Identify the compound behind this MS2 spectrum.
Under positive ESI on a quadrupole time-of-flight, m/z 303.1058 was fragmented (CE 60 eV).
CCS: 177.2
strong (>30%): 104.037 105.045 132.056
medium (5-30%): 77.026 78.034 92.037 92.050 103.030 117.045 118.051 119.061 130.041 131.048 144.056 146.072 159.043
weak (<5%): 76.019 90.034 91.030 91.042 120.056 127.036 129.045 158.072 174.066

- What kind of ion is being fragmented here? [M+H]+
- Which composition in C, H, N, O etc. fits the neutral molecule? C15H12F2N4O
- Please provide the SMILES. CN(CC(=O)Nc1cc(F)cc(F)c1)c1ccc(C#N)nc1
